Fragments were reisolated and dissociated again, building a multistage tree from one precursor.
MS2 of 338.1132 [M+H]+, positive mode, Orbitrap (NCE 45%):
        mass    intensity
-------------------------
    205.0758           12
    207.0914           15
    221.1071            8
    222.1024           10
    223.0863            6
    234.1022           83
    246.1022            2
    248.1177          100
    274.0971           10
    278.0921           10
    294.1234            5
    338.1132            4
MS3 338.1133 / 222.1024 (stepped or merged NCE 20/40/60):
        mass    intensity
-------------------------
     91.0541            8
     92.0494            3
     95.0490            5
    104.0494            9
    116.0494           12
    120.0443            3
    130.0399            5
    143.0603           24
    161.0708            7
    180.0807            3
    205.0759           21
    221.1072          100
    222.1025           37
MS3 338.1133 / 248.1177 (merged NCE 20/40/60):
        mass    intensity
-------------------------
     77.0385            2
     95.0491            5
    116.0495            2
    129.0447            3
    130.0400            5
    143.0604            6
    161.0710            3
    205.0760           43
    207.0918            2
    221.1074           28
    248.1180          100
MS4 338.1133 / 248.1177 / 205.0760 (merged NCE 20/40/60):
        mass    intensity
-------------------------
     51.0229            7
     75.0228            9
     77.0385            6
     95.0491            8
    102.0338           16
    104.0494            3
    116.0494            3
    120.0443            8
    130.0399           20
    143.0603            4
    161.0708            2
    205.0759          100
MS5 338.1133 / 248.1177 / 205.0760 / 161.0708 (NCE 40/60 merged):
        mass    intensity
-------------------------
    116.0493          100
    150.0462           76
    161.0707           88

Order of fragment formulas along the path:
C18H16N3O4+, minus C4H4O4 gives C14H12N3+
C18H16N3O4+, minus C2H2O4 gives C16H14N3+, minus C2H5N gives C14H9N2+
1. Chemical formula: C18H15N3O4
2. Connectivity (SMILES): O=C(O)CC(Nc1nc(-c2ccccc2)nc2ccccc12)C(=O)O
